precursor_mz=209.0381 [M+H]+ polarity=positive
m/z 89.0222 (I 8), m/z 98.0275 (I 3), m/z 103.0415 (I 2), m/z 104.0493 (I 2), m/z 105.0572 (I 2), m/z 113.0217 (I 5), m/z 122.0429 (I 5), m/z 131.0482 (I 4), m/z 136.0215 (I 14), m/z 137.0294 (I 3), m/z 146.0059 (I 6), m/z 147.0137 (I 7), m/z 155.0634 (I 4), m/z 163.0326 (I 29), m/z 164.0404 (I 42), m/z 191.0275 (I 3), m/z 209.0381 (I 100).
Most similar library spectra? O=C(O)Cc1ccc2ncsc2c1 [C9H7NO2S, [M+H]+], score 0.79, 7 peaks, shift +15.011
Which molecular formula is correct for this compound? C9H8N2O2S
Rings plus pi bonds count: 7
Elucidated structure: Nc1nc2ccc(CC(=O)O)cc2s1
Instrument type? Orbitrap ID-X
Collision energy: stepped or merged NCE 20/45/60
